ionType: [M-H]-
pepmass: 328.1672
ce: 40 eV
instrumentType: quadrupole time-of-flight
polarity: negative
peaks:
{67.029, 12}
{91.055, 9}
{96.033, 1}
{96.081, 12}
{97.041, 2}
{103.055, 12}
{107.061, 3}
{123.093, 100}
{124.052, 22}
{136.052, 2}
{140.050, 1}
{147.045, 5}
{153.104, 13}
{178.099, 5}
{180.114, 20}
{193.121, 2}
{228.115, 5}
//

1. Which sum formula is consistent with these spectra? C18H23N3O3
2. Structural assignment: CN(C(=O)c1cnn(C(C)(C)C)c1)C(Cc1ccccc1)C(=O)O
